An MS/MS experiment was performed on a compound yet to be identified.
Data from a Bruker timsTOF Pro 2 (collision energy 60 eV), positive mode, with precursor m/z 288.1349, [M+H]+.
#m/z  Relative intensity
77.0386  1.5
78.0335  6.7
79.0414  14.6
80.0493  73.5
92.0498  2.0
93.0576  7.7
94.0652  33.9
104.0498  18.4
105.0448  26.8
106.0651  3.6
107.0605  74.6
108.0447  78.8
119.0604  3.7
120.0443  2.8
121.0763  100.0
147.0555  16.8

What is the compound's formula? C15H17N3O3
Predicted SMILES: COC(=O)CC(NC(=O)c1cccn1C)c1ccncc1
